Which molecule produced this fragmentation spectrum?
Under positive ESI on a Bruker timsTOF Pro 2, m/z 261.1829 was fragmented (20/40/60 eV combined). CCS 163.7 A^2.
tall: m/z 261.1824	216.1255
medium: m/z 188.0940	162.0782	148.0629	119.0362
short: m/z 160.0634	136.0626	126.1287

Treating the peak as [M+H]+ leaves a neutral of 261.1829 - 1.0073 = 260.1756 Da.
6 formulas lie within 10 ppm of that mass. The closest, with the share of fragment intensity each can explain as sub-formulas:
C13H20N6 +2.6 ppm, 100%
C12H25ClN4 -4.4 ppm, 72%
C12H24N2O4 +7.7 ppm, 78%
C13H20N6 (+2.6 ppm, RDBE 7) gives the best fit to the product ions.
Fragment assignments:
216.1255 C11H14N5+, loss of dimethylamine or ethylamine (C2H7N)
188.0940 C9H10N5+, loss of C4H11N
162.0782 C7H8N5+, loss of C6H13N
148.0629 C6H6N5+, loss of C7H15N
126.1287 C8H16N+, loss of C5H5N5
119.0362 C5H3N4+, loss of C8H18N2
Annotated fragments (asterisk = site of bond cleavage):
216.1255 *CC1CCN(c2ncnc3[nH]ncc23)CC1
188.0940 *CCN(CC*)c1ncnc2[nH]ncc12
126.1287 *CCC(CC*)CN(C)C
119.0362 *c1ncnc2[nH]ncc12
Verdict: CN(C)CC1CCN(c2ncnc3[nH]ncc23)CC1 (formula C13H20N6).
